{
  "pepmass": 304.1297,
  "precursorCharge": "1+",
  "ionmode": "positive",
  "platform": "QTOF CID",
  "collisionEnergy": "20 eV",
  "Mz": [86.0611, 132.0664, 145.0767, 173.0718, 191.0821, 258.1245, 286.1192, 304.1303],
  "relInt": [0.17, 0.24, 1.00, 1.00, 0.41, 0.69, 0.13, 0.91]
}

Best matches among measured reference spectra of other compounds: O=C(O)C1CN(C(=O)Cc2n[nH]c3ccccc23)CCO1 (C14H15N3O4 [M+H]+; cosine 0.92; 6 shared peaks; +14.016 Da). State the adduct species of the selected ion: [M+H]+. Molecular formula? C15H17N3O4. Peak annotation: 286.1192 C15H16N3O3+, 258.1245 C14H16N3O2+, 173.0718 C10H9N2O+, 145.0767 C9H9N2+, 132.0664 C5H10NO3+, 86.0611 C4H8NO+. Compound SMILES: Cn1nc(CC(=O)N2CCOCC2C(=O)O)c2ccccc21.
